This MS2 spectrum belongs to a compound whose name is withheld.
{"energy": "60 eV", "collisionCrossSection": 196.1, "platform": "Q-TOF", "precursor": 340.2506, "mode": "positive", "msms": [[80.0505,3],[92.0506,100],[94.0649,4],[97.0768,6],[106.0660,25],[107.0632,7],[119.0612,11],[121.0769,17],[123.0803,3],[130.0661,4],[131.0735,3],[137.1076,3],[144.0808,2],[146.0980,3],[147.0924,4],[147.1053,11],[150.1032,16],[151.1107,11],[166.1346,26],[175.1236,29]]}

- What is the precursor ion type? [M+H]+
- Mass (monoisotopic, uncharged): 339.2423
- Which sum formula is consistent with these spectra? C20H29N5
- What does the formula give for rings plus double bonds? 9
- Deduced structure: Cc1cc(N(C)C2CCN(Cc3ccncc3)CC2)nc(C(C)C)n1
